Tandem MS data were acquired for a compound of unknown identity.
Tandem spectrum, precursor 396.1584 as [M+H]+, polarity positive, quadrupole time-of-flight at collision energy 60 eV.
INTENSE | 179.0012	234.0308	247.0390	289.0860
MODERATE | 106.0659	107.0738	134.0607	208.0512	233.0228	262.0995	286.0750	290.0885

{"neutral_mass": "395.1513", "fragments": "289.0860 C14H14ClN4O+, 247.0390 C11H8ClN4O+, 233.0228 C10H6ClN4O+", "formula": "C21H22ClN5O", "rdbe": "13", "groups": "amide, benzene ring, pyridine, aryl chloride", "smiles": "Cc1ccncc1CC(=O)Nc1ccc(Cl)c(-c2nnc3n2CCCCC3)c1"}
